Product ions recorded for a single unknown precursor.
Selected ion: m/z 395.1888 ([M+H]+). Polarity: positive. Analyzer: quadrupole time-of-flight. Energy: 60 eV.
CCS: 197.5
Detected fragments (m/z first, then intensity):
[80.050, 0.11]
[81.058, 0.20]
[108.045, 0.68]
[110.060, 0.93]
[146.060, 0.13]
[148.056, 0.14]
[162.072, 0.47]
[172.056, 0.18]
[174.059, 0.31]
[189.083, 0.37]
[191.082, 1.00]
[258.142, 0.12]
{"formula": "C22H23FN4O2", "smiles": "Cn1c(C(=O)N2Cc3cnn(-c4ccc(F)cc4)c3CC(C)(C)C2)cccc1=O"}
